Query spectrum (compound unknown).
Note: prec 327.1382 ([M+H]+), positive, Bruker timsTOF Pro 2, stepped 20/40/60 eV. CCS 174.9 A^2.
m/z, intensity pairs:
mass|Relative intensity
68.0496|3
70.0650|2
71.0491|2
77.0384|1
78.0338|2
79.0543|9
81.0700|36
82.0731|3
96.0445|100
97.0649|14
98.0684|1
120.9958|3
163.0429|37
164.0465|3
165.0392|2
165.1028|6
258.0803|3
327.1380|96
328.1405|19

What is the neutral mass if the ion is [M+H]+? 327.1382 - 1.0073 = 326.1309 Da.
Elemental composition C15H22N2O4S (+2.7 ppm, RDBE 6), picked from 54 formulas within 10 ppm.
Peak-by-peak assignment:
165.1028 C9H13N2O+, loss of C6H10O3S
163.0429 C6H11O3S+, loss of C9H12N2O
97.0649 C6H9O+, loss of C9H14N2O3S
96.0445 C5H6NO+, loss of C10H17NO3S
81.0700 C6H9+, loss of C9H14N2O4S
79.0543 C6H7+, loss of C9H16N2O4S
Substructure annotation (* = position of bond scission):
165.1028 *N1CCC(Oc2cccnc2)C1
163.0429 *S(=O)(=O)CCC1CCCO1
97.0649 *CCC1CCCO1
96.0445 *Oc1cccnc1
Result: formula C15H22N2O4S, SMILES C1CCOC1CCS(=O)(=O)N1CCC(Oc2cccnc2)C1
